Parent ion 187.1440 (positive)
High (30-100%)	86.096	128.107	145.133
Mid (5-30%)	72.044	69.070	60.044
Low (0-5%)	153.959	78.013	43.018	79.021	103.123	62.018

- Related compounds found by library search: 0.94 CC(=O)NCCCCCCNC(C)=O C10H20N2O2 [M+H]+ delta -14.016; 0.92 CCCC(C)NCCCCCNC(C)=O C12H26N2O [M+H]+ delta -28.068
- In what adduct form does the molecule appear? [M+H]+
- Monoisotopic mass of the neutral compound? 186.1368
- Molecular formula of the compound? C9H18N2O2
- Which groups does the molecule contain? amide
- Give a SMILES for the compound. CC(=O)NCCCCCNC(C)=O
- Exam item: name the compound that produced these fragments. N-(5-acetamidopentyl)acetamide
- Instrument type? Orbitrap ID-X
- Energy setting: 30% (normalized)
